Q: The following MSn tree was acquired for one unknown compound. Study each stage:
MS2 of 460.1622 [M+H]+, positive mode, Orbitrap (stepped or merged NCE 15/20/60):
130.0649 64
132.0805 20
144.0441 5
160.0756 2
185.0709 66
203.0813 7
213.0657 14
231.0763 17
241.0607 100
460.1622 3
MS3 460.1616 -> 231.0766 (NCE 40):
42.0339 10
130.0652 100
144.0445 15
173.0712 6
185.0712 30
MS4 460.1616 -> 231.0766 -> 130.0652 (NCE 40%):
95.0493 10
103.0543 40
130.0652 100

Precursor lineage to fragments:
C24H22N5O5+ -(C12H11N3O2)-> C12H11N2O3+ -(C3H3NO3)-> C9H8N+
Q: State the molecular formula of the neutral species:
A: C24H21N5O5
Q: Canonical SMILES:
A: CC1(c2cccc(CNC(=O)CN3C(=O)Cn4c(cc5ccccc54)C3=O)c2)NC(=O)NC1=O
